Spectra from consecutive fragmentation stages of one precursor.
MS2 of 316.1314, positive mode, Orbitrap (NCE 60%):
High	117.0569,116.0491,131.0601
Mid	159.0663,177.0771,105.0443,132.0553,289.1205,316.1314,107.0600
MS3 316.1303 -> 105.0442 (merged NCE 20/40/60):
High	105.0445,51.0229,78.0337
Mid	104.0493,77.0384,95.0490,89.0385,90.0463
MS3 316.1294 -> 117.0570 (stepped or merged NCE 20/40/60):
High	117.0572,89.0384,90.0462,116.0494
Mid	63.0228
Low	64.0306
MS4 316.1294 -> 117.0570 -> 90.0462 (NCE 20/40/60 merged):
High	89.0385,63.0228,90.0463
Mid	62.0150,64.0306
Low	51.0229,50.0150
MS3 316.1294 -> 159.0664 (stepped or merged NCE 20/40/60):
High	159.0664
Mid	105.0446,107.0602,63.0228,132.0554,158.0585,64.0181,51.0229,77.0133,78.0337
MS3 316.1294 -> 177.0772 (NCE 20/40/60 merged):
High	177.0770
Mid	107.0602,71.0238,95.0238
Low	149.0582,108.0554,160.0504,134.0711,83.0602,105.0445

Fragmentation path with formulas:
C17H14N7+ -(C9H7N6)-> C8H7N+ -(CHN)-> C7H6+
Adduct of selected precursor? [M+H]+
Chemical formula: C17H13N7
Candidate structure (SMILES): Cn1nccc1-c1ccnc2nc(-c3c[nH]c4ccccc34)nn12
Which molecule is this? 2-(1H-indol-3-yl)-7-(1-methyl-1H-pyrazol-5-yl)[1,2,4]triazolo[1,5-a]pyrimidine
